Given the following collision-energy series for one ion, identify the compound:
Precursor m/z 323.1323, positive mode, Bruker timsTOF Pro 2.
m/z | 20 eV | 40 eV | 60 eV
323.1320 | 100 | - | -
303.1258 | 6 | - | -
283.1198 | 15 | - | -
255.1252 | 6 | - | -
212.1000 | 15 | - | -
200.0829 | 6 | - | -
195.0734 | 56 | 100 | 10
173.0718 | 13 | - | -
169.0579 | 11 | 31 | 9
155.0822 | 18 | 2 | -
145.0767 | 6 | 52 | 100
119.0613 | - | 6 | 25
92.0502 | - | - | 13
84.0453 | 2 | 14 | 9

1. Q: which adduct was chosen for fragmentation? [M+H]+
2. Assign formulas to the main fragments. 283.1198 C15H15N4O2+; 212.1000 C10H12F2N3+; 195.0734 C10H9F2N2+; 169.0579 C8H7F2N2+; 155.0822 C7H11N2O2+; 84.0453 C4H6NO+
3. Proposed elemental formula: C15H16F2N4O2
4. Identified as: (2R)-N-{1-[1-(difluoromethyl)-1H-1,3-benzodiazol-2-yl]ethyl}-5-oxopyrrolidine-2-carboxamide
5. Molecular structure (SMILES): C1CC(=O)NC1C(=O)NC(C)c1nc2ccccc2n1C(F)F
